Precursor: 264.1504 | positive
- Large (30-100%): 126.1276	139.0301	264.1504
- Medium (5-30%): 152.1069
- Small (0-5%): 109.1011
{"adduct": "[M+H]+", "neutral_mass": "263.1434", "candidate_formulas": "C14H18FN3O (-1.0 ppm), C17H17N3 (+3.3 ppm), C16H22ClN (-3.6 ppm), C9H18F5N3 (+3.9 ppm), C7H15F2N9 (+4.8 ppm)", "formula": "C14H18FN3O", "fragments": "152.1069 C9H14NO+, 139.0301 C6H4FN2O+, 126.1276 C8H16N+", "groups": "urea, pyridine, piperidine, aryl fluoride", "smiles": "O=C(Nc1ccc(F)nc1)N1CC2CCCC(C2)C1", "name": "N-(6-fluoropyridin-3-yl)-3-azabicyclo[3.3.1]nonane-3-carboxamide", "instrument": "Orbitrap ID-X", "collision_energy": "NCE 20"}
